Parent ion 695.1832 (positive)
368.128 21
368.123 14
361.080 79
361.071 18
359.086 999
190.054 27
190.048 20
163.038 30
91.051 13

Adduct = [2M+Na]+
Neutral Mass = 336.0966
Formula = C16H20N2O2S2
Fragments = 359.086 C16H20N2NaO2S2+
Smiles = O=S(=O)(CCc1ccccc1)N1CCCCC1c1nccs1
Instrument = Bruker timsTOF Pro 2
Collision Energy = 60 eV
Ccs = 258.1
